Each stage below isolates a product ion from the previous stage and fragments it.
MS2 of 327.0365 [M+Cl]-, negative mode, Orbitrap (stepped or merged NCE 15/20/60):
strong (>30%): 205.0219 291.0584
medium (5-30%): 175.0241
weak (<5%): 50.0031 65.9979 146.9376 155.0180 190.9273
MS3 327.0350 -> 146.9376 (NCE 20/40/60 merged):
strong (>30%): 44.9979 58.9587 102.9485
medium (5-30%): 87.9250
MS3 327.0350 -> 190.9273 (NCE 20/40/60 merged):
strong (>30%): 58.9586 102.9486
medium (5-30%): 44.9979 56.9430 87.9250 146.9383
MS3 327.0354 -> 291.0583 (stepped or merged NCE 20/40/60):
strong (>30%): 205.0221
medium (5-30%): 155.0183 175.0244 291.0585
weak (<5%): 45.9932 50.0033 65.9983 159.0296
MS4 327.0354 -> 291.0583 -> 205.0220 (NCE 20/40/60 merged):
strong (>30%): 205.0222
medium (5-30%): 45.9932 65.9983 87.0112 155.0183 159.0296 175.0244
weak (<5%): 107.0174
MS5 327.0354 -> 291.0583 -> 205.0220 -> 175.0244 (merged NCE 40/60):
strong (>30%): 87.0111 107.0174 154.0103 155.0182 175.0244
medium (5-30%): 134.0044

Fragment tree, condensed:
C11H11ClF3N2O4- -(ClH)-> C11H10F3N2O4-
Write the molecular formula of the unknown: C11H11F3N2O4
Name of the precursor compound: Hydroxyflutamide
Canonical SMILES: CC(C)(O)C(=O)Nc1ccc([N+](=O)[O-])c(C(F)(F)F)c1
